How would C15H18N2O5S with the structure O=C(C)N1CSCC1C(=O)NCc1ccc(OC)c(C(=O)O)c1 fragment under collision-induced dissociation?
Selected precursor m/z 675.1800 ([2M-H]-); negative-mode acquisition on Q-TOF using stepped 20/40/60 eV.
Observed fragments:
178.0863 0.125 <C10H12NO2->;
205.0980 0.401 <C11H13N2O2->;
217.0981 0.041 <C12H13N2O2->;
222.0588 0.343 <C11H12NO2S->;
251.0854 0.358 <C12H15N2O2S->;
337.0861 1.000 <C15H17N2O5S->
